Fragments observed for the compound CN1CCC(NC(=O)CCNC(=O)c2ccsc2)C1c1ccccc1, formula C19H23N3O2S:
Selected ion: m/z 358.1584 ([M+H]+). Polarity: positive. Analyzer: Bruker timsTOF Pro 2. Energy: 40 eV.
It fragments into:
strong (>30%): 110.990 [C5H3OS+] 134.097 [C9H12N+] 160.113 [C11H14N+]
medium (5-30%): 117.070 [C9H9+] 129.070 [C10H9+] 140.017 [C6H6NOS+] 146.097 [C10H12N+] 158.097 [C11H12N+] 177.139 [C11H17N2+] 182.027 [C8H8NO2S+] 231.149 [C14H19N2O+]
weak (<5%): 120.081 [C8H10N+] 188.107 [C12H14NO+] 200.107 [C13H14NO+] 213.140 [C14H17N2+]
CCS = 183.5
